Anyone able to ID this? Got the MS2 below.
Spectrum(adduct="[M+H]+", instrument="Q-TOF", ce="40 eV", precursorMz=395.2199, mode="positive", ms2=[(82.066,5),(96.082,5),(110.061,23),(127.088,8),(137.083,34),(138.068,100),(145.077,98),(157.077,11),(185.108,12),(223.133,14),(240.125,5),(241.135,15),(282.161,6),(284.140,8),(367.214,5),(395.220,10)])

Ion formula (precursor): C21H27N6O2+. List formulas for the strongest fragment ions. 145.077 C9H9N2+; 138.068 C6H8N3O+; 137.083 C6H9N4+. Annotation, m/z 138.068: C6H8N3O+. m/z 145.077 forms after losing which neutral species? C12H18N4O2. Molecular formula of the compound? C21H26N6O2. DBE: 12. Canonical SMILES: Cn1cc(CCC(=O)NC2CC(Cn3ccnc3-c3ccccc3)CC2O)nn1.
